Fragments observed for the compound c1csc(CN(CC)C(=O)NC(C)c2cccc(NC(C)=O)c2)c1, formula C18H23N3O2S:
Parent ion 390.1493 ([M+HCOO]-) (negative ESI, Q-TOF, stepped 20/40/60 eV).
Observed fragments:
STRONG, 30-100%: m/z 344.1431
MEDIUM, 5-30%: m/z 118.0664	140.0539	160.0768	203.0829
WEAK, 0-5%: m/z 82.9961	161.0744	182.0518
Ion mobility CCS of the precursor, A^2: 193.2
